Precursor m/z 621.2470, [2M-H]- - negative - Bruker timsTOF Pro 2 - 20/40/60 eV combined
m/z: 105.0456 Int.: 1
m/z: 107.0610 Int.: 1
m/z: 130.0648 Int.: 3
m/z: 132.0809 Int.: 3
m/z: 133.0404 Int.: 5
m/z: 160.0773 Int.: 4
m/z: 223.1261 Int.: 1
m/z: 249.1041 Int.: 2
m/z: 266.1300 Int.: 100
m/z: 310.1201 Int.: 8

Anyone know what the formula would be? C17H17N3O3. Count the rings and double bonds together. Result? 11. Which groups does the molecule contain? carboxylic acid; amide; benzene ring; pyrimidine. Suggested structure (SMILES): O=C(O)C1c2ccccc2CCN1C(=O)CCc1ccncn1.
